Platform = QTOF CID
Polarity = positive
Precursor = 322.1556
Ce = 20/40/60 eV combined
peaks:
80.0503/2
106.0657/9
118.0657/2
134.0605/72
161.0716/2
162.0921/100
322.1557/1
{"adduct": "[M+H]+", "neutral_mass": "321.1477", "formula": "C19H19N3O2", "smiles": "O=C(NC1CCCOC1c1ccncc1)c1ccc2[nH]ccc2c1"}
